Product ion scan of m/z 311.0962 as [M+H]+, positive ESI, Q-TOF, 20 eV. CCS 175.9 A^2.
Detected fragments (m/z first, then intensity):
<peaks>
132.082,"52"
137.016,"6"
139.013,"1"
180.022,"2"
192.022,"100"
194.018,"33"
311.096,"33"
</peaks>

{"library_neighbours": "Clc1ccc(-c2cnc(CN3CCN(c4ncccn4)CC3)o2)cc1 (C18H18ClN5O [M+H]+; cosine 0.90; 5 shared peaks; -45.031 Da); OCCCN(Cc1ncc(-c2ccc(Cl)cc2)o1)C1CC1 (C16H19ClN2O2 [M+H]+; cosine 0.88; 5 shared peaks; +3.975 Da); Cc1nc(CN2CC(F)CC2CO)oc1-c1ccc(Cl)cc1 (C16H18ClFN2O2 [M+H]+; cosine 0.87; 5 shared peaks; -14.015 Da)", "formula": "C15H16ClFN2O2", "fragments": "192.022 C10H7ClNO+, 132.082 C6H11FNO+", "rdbe": "8", "groups": "alcohol; tertiary amine; benzene ring; pyrrolidine; aryl chloride", "smiles": "OCC1CC(F)CN1Cc1ncc(-c2cccc(Cl)c2)o1"}
